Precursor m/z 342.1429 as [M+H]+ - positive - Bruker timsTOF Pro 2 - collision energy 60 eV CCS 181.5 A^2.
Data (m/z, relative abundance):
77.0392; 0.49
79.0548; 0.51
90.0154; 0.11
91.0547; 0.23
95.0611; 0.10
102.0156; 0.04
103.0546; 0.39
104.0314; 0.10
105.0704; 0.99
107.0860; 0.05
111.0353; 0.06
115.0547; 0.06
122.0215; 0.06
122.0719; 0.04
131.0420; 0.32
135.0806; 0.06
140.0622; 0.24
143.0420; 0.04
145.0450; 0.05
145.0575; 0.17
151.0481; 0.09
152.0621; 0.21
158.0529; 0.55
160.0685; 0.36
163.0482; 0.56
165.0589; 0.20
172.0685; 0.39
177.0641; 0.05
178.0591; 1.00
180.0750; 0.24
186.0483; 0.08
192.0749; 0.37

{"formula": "C16H18F3N3O2", "smiles": "Cc1cc(C)cc(OCC(=O)Nc2c(C(F)(F)F)c(C)nn2C)c1"}
